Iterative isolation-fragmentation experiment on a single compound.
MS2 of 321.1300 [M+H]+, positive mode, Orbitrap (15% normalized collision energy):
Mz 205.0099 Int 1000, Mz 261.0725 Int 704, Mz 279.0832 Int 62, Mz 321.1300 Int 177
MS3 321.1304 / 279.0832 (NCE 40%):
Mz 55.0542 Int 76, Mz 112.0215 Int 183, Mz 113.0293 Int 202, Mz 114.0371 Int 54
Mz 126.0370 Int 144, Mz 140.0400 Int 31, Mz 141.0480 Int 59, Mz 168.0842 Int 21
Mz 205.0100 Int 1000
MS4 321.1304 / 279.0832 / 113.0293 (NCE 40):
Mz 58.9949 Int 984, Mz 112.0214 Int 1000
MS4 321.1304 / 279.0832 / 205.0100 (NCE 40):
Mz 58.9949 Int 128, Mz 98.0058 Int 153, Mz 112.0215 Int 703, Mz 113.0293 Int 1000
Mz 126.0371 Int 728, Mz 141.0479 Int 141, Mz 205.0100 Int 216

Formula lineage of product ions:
C13H25N2O3S2+, minus C3H6 gives C10H19N2O3S2+, minus C5H12NO3S gives C5H7NS+
C13H25N2O3S2+, minus C3H6 gives C10H19N2O3S2+, minus C4H10O gives C6H9N2O2S2+
- Formula: C13H24N2O3S2
- Structure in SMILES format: CC(C)OC(C)(C)CS(=O)(=O)NCC(C)c1nccs1
